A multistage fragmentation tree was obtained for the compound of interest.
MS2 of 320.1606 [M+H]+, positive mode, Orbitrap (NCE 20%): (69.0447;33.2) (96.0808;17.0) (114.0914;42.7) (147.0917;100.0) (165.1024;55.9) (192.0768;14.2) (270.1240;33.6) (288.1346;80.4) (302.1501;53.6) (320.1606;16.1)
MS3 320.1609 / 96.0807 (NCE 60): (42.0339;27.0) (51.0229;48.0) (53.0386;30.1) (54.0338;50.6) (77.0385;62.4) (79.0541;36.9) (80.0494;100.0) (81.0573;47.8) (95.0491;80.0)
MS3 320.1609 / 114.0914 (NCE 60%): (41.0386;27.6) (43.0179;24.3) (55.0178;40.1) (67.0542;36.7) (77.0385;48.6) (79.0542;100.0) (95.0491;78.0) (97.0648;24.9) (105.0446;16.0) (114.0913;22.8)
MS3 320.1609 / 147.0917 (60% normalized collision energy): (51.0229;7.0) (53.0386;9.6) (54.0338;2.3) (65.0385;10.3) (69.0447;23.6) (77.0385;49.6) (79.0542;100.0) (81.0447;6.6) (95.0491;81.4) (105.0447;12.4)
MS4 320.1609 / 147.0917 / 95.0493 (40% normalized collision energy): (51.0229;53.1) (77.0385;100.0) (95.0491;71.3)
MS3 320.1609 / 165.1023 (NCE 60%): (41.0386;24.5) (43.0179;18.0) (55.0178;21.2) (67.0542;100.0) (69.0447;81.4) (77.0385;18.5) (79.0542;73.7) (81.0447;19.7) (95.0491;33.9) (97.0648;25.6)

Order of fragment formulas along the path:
C16H22N3O4+, minus C10H12N2O4 gives C6H10N+
C16H22N3O4+, minus C10H10N2O3 gives C6H12NO+
C16H22N3O4+, minus C7H11NO4 gives C9H11N2+
C16H22N3O4+, minus C7H9NO3 gives C9H13N2O+
Formula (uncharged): C16H21N3O4
Tentative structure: COCc1ccoc1C(=O)NC1CC(Cn2cccn2)CC1O
